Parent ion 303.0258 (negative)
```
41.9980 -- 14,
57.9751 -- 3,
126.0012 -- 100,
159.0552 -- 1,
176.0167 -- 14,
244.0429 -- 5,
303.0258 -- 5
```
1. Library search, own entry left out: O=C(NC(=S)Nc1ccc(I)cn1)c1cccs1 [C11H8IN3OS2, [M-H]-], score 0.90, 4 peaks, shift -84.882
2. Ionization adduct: [M-H]-
3. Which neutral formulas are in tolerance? C9H4F4N6O2 (-0.4 ppm), C14H12N2O2S2 (-3.1 ppm), C6H14ClFN6OS2 (-4.0 ppm), C12H11F3N2S2 (+4.9 ppm), C9H15F2O5PS (-5.0 ppm); 38 CHNOPSFCl formulas within 5 ppm
4. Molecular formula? C14H12N2O2S2
5. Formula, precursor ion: C14H11N2O2S2-
6. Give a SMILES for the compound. c1c(NC(=S)NC(=O)c2cccs2)cccc1C(C)=O
7. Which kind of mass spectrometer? Orbitrap ID-X
8. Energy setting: NCE 15
